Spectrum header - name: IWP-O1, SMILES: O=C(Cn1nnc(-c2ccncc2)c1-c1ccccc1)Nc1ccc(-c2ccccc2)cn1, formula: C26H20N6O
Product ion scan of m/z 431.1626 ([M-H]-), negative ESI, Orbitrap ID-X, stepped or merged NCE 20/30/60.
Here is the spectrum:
431.1609 999
221.0827 552
207.0924 412
104.0504 300
169.0768 216
118.0407 175
224.0825 140
90.0345 137
205.0767 103
129.0457 100
117.0455 81
180.0816 70
261.0774 29
204.0686 26
102.0347 26
225.1028 25
